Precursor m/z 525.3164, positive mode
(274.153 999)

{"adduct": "[2M+Na]+", "neutral_mass": "251.1634", "formula": "C13H21N3O2", "precursor_ion": "C26H42N6NaO4+", "instrument": "Bruker timsTOF Pro 2", "collision_energy": "20 eV", "ccs": "235.6"}
